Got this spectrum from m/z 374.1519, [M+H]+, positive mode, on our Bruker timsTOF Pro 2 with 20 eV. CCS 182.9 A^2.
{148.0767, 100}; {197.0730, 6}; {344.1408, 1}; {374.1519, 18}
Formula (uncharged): C19H20FN3O4
Molecular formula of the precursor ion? C19H21FN3O4+
Q: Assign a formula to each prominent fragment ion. 197.0730 C9H10FN2O2+
Structure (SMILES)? O=C(NCc1cc(F)cc2c1OCOC2)NC1CCOC1c1ccncc1
